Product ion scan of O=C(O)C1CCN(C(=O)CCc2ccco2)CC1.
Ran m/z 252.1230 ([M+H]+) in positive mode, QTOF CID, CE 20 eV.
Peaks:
High (30-100%): 130.0864 [C6H12NO2+] 252.1234 [C13H18NO4+] | Mid (5-30%): 81.0335 [C5H5O+] 112.0757 [C6H10NO+] | Low (0-5%): 84.0805 [C5H10N+] 95.0489 [C6H7O+]
Ion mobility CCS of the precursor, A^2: 155.3
